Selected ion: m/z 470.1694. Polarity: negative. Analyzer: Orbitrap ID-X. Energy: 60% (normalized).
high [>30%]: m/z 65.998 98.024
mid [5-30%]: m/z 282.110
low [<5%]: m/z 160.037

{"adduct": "[M-H]-", "formula": "C25H24F3N3O3", "smiles": "COC(=O)C1=C(N)N(c2cccc(C(F)(F)F)c2)C2=C(C(=O)CC(C)(C)C2)C1c1cccnc1"}
